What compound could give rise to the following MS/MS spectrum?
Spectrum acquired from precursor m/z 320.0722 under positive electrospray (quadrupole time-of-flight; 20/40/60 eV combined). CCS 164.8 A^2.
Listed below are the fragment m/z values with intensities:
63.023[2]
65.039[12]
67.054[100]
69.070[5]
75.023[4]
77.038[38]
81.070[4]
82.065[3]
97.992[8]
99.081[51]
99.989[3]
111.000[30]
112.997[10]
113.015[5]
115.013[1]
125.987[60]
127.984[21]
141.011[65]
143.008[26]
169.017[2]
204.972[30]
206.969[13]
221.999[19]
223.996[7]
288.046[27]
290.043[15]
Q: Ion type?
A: [M+H]+
Q: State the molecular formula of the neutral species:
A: C13H18ClNO4S
Q: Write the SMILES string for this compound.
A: COCC1CCC1NS(=O)(=O)c1cc(OC)ccc1Cl
Q: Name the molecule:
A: 2-chloro-5-methoxy-N-[(1R,2S)-2-(methoxymethyl)cyclobutyl]benzene-1-sulfonamide
